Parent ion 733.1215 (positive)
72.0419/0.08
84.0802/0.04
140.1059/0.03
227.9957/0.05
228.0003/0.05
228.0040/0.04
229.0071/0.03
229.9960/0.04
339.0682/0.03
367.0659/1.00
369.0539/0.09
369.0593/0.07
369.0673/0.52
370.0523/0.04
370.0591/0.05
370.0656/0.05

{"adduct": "[2M+H]+", "formula": "C16H19BrN2O3", "fragments": "367.0659 C16H20BrN2O3+, 228.0003 C9H11BrNO+, 84.0802 C5H10N+", "groups": "amide; lactam; benzene ring; aryl bromide", "smiles": "O=C1CCCCC(C(=O)N2CCOc3ccc(Br)cc3C2)N1", "instrument": "Bruker timsTOF Pro 2", "collision_energy": "20/40/60 eV combined", "ccs": "233.3"}
